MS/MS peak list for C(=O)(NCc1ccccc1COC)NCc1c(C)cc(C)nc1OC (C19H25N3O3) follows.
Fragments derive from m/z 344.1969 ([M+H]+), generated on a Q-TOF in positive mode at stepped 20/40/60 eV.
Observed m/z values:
77.039 71
79.054 42
91.054 67
93.070 94
105.070 190
106.067 72
107.073 82
118.066 23
120.081 590
122.097 113
135.068 31
138.092 249
150.092 999
152.107 69
193.098 67
312.171 92
